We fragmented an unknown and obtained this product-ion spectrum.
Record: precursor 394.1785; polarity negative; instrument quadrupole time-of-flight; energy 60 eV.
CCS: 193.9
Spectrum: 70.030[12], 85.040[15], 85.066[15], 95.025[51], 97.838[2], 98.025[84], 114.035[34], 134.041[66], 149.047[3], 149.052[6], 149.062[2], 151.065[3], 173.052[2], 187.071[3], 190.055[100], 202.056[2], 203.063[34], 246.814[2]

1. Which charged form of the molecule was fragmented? [M+HCOO]-
2. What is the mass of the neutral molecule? 349.1802
3. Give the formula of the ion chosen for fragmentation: C19H25FN3O5-
4. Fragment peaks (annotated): 203.063 C11H8FN2O-, 190.055 C10H7FN2O-, 95.025 C4H3N2O-
5. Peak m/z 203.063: C11H8FN2O-
6. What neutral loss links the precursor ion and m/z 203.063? C8H17NO4
7. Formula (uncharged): C18H24FN3O3
8. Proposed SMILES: C(Cc1nc(-c2ccc(F)c(C)c2)no1)C(=O)NCC(O)(CC)CC
